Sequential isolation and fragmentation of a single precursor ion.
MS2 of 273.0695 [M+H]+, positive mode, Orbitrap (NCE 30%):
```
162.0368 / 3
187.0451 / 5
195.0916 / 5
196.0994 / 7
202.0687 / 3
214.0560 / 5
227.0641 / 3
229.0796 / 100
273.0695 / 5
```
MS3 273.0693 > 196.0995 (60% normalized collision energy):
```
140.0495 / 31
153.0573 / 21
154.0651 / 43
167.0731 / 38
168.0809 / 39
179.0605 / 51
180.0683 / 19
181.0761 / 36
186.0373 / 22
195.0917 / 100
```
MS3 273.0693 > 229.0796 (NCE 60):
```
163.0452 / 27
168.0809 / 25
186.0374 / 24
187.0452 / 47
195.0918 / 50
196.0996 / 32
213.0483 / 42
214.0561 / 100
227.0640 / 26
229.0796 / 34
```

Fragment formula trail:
C14H13N2O2S+ -(CO2)-> C13H13N2S+
1. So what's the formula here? C14H12N2O2S
2. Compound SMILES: Cc1cc(C)c2c(-n3cccc3)c(C(=O)O)sc2n1
